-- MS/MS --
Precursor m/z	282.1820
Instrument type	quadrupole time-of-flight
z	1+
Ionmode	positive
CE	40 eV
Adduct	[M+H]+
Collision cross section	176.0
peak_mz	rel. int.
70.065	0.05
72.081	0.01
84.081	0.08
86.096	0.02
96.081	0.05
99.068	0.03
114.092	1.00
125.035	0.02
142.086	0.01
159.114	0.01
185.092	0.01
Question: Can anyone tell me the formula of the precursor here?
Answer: C14H24N3O3+
Question: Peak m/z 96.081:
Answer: C6H10N+
Question: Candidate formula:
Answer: C14H23N3O3
Question: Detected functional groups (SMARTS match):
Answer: amide; tertiary amine; morpholine
Question: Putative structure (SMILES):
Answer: c1c(C(C)(C)C)noc1NC(=O)CN1CCOC(C)C1
